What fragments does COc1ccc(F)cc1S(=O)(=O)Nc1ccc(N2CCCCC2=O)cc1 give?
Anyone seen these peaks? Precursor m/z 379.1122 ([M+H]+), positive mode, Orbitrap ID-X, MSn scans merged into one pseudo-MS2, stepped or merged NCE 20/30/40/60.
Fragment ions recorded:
82.065  39 C5H8N+,
121.076  44 C7H9N2+,
133.076  19 C8H9N2+,
134.084  49 C8H10N2+,
189.102  35 C11H13N2O+,
190.110  100 C11H14N2O+,
205.133  18,
379.112  67 C18H20FN2O4S+
